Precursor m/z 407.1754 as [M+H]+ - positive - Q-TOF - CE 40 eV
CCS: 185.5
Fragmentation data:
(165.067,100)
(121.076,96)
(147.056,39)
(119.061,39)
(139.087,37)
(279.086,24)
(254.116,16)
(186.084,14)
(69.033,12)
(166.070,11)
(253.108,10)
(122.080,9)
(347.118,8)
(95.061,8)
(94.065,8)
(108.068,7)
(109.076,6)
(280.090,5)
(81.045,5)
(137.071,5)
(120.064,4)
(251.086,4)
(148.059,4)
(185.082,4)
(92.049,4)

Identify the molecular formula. C19H26N4O4S
Proposed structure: O=C(Nc1ccc(NS(=O)(=O)CC)cc1)C1CCOC1c1ccnn1C(C)C
